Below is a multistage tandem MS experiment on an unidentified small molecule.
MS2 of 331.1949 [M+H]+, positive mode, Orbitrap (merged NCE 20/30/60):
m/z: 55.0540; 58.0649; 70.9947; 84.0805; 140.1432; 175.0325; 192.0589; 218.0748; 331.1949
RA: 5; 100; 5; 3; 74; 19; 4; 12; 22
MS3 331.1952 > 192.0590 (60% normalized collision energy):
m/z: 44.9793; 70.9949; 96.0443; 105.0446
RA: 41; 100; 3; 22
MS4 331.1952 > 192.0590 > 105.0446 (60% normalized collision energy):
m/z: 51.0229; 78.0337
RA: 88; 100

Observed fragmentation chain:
C18H27N4S+ -(C9H17N)-> C9H10N3S+
So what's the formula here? C18H26N4S
Inferred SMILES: CC1(C)CC(NCc2csc(-c3ccccn3)n2)CC(C)(C)N1
